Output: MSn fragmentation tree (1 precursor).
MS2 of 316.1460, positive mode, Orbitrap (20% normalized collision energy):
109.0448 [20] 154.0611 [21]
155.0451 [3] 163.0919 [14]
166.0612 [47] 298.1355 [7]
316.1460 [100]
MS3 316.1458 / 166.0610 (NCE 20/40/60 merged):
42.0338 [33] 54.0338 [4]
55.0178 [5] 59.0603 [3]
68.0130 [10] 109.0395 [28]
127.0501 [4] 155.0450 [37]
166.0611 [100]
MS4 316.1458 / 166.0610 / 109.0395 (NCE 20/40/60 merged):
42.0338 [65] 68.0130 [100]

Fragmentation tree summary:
C17H19FN3O2+, minus C10H11F gives C7H8N3O2+, minus C2H3NO gives C5H5N2O+
1. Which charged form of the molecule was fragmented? [M+H]+
2. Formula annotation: C17H18FN3O2
3. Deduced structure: COc1cc(C(=O)N2CCCC2Cc2ccc(F)cc2)ncn1
